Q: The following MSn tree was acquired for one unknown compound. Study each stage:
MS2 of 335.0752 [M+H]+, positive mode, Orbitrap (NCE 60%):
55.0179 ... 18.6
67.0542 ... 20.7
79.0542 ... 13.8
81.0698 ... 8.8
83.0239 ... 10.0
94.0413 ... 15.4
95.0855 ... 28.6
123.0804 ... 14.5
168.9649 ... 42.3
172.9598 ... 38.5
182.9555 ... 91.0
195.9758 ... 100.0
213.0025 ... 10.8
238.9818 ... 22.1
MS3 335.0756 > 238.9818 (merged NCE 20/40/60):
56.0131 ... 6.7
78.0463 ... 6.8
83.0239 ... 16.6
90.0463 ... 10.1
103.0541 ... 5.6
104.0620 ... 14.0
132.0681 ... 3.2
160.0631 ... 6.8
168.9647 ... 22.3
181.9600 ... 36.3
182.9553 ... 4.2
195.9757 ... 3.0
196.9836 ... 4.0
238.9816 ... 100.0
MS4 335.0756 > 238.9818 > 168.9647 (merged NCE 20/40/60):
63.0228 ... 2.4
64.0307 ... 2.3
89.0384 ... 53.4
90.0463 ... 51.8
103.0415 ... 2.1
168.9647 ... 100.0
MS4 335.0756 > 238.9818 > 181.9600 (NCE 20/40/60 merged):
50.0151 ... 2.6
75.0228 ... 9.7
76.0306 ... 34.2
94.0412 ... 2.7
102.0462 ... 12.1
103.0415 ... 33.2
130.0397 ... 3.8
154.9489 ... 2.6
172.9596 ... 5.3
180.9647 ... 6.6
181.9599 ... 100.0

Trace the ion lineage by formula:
C16H20BrN2O+ -(C7H12)-> C9H8BrN2O+ -(C2H3NO)-> C7H5BrN+
Formula: C16H19BrN2O. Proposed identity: N'-[(1E)-1-(4-bromophenyl)ethylidene]bicyclo[4.1.0]heptane-7-carbohydrazide. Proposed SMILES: c1cc(C(C)=NNC(=O)C2C3CCCCC32)ccc1Br.
